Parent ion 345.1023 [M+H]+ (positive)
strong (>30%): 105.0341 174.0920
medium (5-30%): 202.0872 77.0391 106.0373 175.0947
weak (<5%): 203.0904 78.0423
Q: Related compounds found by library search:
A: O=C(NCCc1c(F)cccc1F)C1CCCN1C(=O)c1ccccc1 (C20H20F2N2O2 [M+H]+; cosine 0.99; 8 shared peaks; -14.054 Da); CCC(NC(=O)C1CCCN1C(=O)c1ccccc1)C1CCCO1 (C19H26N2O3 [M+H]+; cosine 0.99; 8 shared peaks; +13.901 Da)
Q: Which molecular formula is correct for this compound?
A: C16H16N4O3S
Q: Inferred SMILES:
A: NC(=O)c1cnc(NC(=O)C2CCCN2C(=O)c2ccccc2)s1
Q: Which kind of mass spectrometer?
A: Bruker timsTOF Pro 2
Q: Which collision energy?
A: 20/40/60 eV combined
Q: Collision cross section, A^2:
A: 182.5
